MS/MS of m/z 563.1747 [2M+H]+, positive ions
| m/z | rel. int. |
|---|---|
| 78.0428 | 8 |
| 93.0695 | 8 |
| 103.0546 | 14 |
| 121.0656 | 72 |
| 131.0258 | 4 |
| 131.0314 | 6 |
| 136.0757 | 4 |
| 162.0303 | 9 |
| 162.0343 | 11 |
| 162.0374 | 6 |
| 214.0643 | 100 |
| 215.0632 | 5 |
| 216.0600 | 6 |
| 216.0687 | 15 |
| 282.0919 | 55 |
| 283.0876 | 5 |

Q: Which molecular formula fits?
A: C12H15N3O3S
Q: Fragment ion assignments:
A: 214.0643 C8H12N3O2S+, 121.0656 C8H9O+, 103.0546 C8H7+
Q: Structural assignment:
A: Cn1cnc(S(=O)(=O)N2CCCC2c2ccco2)c1
Q: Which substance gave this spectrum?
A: 4-{[2-(furan-2-yl)pyrrolidin-1-yl]sulfonyl}-1-methyl-1H-imidazole
Q: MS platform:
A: Bruker timsTOF Pro 2
Q: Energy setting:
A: 40 eV
Q: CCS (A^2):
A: 219.3
